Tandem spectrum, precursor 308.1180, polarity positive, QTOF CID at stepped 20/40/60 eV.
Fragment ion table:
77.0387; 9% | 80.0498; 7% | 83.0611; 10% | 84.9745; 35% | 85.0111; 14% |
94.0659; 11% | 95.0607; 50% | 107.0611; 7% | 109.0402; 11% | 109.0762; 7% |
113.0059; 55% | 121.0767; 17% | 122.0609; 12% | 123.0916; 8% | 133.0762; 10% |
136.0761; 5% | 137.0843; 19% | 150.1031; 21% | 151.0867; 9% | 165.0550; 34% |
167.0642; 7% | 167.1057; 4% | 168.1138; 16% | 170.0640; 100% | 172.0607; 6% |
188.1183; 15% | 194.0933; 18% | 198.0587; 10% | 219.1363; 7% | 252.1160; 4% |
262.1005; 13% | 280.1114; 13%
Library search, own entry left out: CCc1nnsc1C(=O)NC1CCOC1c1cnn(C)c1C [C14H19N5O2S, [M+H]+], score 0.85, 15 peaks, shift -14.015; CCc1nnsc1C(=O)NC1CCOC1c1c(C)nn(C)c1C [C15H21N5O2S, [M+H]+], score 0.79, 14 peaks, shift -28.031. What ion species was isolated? [M+H]+. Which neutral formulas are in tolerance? C7H16F3N5O5 (+1.2 ppm), C13H17N5O2S (+1.4 ppm), C8H20F3N5S2 (-1.6 ppm), C7H19F2N5O4S (-6.0 ppm), C15H15F2N3O2 (-8.2 ppm); 40 CHNOPSFCl formulas within 10 ppm. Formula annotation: C13H17N5O2S. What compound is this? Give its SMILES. O1CCC(NC(=O)c2snnc2CC)C1c1cnn(C)c1.
